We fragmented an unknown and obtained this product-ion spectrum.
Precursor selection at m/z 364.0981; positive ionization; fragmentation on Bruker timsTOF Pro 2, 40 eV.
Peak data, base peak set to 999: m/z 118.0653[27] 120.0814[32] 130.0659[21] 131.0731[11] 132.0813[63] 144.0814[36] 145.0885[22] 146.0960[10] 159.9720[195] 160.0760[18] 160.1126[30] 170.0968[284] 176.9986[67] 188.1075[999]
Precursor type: [M+H]+
Top-ranked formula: C18H19Cl2N3O
Best-matching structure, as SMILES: CC(NCc1ncc(Cl)cc1Cl)c1cccc(N2CCCC2=O)c1
